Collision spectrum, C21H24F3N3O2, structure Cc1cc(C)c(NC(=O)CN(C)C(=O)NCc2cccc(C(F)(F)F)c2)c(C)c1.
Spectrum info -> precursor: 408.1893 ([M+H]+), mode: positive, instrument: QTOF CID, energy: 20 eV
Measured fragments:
(120.0864 0.03) (136.1105 0.04) (136.1128 0.06) (207.1509 1.00) (219.1088 0.03) (221.0851 0.05) (245.0919 0.07) (246.0978 0.05) (273.0809 0.07) (273.0870 0.34)
Collision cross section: 284.8
